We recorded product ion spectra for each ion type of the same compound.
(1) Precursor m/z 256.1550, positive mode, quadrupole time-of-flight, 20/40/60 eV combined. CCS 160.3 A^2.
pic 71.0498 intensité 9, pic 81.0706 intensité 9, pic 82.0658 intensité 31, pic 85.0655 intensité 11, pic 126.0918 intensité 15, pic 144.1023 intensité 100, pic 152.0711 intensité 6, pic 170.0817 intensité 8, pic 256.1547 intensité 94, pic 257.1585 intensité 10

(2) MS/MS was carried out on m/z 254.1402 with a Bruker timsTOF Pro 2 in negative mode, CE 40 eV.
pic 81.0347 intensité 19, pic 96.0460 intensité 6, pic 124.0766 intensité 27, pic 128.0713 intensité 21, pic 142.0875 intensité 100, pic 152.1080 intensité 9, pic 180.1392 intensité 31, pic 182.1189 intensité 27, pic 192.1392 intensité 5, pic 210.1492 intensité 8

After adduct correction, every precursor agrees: 255.1477 from 256.1550 as [M+H]+; 255.1475 from 254.1402 as [M-H]-.
1. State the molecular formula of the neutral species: C13H21NO4
2. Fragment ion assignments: from the [M-H]- precursor, 182.1189 C10H16NO2-; 180.1392 C11H18NO-; 142.0875 C7H12NO2-; 128.0713 C6H10NO2-; 124.0766 C7H10NO-
3. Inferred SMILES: O=C(O)CC1CCN(C(=O)CC2CCCO2)CC1
